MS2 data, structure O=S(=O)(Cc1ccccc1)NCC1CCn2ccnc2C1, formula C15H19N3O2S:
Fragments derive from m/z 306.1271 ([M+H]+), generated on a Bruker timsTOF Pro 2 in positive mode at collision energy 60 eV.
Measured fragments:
peak 81.0461 I=4
peak 83.0615 I=9
peak 91.0555 I=17
peak 106.0534 I=6
peak 107.0609 I=5
peak 119.0611 I=5
peak 121.0768 I=100
peak 123.0915 I=2
